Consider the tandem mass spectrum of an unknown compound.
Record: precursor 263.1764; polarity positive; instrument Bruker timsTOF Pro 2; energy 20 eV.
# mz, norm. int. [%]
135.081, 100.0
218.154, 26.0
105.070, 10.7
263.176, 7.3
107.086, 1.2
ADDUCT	[M+H]+
FORMULA	C15H22N2O2
SMILES	COc1cccc(CNC2(C(N)=O)CCCC2)c1C
